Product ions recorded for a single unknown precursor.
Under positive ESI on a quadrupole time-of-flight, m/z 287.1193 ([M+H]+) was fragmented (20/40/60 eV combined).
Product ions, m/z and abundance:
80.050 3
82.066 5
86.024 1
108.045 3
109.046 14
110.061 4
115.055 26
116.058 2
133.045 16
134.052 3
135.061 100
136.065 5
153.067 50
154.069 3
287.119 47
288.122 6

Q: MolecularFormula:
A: C16H15FN2O2
Q: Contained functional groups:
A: amide, benzene ring, aryl fluoride
Q: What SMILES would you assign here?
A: O=C(NC1CCc2cc(F)ccc21)c1cc(C2CC2)no1
